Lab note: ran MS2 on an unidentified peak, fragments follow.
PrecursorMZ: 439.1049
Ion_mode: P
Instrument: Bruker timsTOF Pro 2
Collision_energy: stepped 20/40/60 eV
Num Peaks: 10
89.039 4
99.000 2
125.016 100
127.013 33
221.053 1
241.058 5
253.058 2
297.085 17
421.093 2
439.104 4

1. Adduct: [M+H]+
2. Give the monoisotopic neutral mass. 438.0958
3. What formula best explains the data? C21H18ClF3N2O3
4. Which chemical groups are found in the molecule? alcohol; benzene ring; trifluoromethyl; aryl chloride
5. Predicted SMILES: C(O)(COCc1ccccc1Cl)Cn1nc(-c2ccccc2)cc(C(F)(F)F)c1=O
